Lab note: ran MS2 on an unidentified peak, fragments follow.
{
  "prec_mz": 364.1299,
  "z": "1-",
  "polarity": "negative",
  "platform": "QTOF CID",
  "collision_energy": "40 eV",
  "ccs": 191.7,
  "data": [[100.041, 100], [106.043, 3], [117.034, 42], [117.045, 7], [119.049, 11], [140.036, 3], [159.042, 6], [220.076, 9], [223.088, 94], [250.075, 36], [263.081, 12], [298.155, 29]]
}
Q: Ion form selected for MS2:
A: [M-H]-
Q: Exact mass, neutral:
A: 365.1376
Q: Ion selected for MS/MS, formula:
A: C20H18N3O4-
Q: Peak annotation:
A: 223.088 C14H11N2O-, 117.034 C8H5O-, 100.041 C4H6NO2-
Q: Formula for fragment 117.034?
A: C8H5O-
Q: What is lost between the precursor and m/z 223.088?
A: C6H7NO3
Q: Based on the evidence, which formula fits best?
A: C20H19N3O4
Q: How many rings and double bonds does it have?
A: 13
Q: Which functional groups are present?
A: amide, lactam, benzene ring, pyridine, morpholine, furan
Q: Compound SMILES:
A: O=C(CN1CCOCC1=O)NC(c1cccnc1)c1cc2ccccc2o1
Q: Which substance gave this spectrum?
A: N-[(1-benzofuran-2-yl)(pyridin-3-yl)methyl]-2-(3-oxomorpholin-4-yl)acetamide
